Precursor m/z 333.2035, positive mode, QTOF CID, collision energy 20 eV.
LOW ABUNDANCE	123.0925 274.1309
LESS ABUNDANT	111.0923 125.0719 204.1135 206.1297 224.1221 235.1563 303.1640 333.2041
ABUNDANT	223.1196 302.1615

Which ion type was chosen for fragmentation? [M+H]+
Molecular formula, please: C16H24N6O2
Predicted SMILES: CCc1noc(CNC2CC(=O)N(C)C2c2c(C)nn(C)c2C)n1
